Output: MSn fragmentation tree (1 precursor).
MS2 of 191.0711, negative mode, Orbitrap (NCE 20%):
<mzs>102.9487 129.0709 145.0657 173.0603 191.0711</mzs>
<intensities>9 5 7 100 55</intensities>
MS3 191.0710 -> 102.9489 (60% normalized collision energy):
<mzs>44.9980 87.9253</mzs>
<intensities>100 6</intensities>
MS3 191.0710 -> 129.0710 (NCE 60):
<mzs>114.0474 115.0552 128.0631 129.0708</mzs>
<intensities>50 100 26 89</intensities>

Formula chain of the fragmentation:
C11H11O3- -(CH2O3)-> C10H9-
{"adduct": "[M-H]-", "formula": "C11H12O3", "smiles": "O=C(O)C1(O)CCc2ccccc2C1"}
